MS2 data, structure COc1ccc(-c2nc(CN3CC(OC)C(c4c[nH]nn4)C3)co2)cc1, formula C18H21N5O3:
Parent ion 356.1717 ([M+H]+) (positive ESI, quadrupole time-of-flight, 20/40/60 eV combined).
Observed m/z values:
**MAJOR [>30%]** 133.0653	188.0713	356.1728
**MODERATE [5-30%]** 90.0472	103.0549	118.0421	160.0761
**MINOR [<5%]** 77.0395	79.0551	89.0394	105.0706	108.0688	117.0580	135.0446	145.0530	217.0979
